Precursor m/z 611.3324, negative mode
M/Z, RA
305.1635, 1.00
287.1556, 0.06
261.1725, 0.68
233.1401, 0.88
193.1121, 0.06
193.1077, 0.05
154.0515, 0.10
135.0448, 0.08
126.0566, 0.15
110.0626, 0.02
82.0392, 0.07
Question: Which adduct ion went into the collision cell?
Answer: [2M-H]-
Question: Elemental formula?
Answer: C15H22N4O3
Question: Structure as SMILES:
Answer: C(=O)(O)C1CCCN1CC(=O)Nc1ccnn1C1CCCC1
Question: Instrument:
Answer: Bruker timsTOF Pro 2
Question: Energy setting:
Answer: 60 eV
Question: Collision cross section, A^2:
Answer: 241.6
